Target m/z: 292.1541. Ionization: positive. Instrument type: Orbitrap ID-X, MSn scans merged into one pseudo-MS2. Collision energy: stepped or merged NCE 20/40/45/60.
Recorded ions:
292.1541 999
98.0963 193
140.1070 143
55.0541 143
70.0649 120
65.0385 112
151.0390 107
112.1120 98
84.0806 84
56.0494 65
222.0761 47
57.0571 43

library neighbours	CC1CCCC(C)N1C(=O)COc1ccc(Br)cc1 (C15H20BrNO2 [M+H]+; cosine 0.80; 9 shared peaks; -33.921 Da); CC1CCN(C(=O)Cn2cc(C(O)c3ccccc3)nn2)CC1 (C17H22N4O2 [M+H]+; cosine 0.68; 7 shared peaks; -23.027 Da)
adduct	[M+H]+
formula	C16H21NO4
groups	carboxylic acid; amide; benzene ring; piperidine
smiles	CC1CCCC(C)N1C(=O)COc1ccc(C(=O)O)cc1
